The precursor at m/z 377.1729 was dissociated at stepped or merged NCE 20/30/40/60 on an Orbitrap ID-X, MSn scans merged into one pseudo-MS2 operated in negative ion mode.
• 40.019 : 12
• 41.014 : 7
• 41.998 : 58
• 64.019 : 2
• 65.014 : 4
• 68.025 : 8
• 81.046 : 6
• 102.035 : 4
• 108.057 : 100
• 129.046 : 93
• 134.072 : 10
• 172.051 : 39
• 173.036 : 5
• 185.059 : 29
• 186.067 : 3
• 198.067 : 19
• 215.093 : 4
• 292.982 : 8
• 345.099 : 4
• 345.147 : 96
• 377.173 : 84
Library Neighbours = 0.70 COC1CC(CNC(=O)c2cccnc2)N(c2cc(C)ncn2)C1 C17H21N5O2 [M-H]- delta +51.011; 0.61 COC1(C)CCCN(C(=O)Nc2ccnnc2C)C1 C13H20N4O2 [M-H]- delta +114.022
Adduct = [M-H]-
Neutral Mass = 378.1804
Formula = C20H22N6O2
Fragments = 345.147 C19H17N6O-, 172.051 C9H6N3O-, 129.046 C8H5N2-, 108.057 C5H6N3-, 41.998 CNO-
Groups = amide; methoxy; pyridine; pyrrolidine; pyrimidine
Smiles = COC1CC(CNC(=O)c2cnc3cnccc3c2)N(c2cc(C)ncn2)C1
